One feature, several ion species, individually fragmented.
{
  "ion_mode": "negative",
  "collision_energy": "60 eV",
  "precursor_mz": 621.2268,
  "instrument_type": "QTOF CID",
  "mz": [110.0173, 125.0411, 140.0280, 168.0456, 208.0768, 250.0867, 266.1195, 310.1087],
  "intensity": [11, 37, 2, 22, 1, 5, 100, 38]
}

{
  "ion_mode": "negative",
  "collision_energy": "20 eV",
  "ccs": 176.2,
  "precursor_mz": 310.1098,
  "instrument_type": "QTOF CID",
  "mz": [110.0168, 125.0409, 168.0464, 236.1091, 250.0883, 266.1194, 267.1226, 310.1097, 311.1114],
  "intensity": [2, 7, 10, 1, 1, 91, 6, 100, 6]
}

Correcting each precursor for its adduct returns 311.1170 from 621.2268 as [2M-H]-, 311.1171 from 310.1098 as [M-H]-.
Give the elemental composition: C15H18FNO5. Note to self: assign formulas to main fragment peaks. from the [2M-H]- precursor, 266.1195 C14H17FNO3-; 125.0411 C7H6FO-; 110.0173 C6H3FO-. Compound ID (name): 2-[(4-fluoro-3-methoxyphenyl)formamido]-2-(oxan-4-yl)acetic acid. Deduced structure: COc1cc(C(=O)NC(C(=O)O)C2CCOCC2)ccc1F.
